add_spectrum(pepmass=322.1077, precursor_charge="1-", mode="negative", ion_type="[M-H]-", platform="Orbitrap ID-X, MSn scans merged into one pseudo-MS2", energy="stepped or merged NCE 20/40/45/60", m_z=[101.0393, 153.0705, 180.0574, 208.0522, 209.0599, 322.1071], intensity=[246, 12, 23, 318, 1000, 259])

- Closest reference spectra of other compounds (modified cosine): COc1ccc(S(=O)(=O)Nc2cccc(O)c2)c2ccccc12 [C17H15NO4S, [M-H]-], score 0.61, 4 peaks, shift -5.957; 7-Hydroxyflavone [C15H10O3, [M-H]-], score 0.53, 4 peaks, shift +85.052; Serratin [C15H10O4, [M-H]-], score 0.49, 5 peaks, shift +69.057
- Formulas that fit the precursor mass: C12H19F6NS (+2.3 ppm), C19H17NO4 (-2.4 ppm), C13H22ClNO6 (+4.4 ppm), C8H18F4N5O2P (+4.8 ppm), C12H22NO7P (+4.9 ppm); 28 CHNOPSFCl formulas within 5 ppm
- Empirical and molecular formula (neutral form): C19H17NO4
- Best-matching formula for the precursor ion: C19H16NO4-
- Which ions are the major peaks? 209.0599 C14H9O2-, 208.0522 C14H8O2-
- Is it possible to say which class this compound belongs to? Phenylpropanoids and polyketides > 2-arylbenzofuran flavonoids
- Any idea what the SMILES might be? O=C(c1c(-c2ccccc2)oc2ccc(O)cc12)N1CCOCC1
